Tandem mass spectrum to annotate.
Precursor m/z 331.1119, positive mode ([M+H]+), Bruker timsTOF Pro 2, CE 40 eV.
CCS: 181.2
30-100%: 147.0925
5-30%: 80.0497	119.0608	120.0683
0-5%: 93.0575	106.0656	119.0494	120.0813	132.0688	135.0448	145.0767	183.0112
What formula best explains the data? C17H18N2O3S
Putative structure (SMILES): C1(c2ccncc2)CCCN1S(=O)(=O)c1ccc2c(c1)CCO2
